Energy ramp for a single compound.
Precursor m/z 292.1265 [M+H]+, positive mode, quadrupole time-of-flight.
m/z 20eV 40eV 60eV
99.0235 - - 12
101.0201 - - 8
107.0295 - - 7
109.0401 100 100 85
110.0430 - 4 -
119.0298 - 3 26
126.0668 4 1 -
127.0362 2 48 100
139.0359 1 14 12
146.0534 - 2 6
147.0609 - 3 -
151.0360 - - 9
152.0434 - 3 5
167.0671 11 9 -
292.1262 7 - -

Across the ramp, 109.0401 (C5H5N2O+) is the base peak at the low end and 127.0362 (C7H5F2+) at the high end.
1. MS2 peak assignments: 167.0671 C10H9F2+; 139.0359 C8H5F2+; 127.0362 C7H5F2+; 109.0401 C5H5N2O+
2. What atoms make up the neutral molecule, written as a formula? C15H15F2N3O
3. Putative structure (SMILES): Cn1cc(C(=O)NCC2(c3ccc(F)cc3F)CC2)cn1
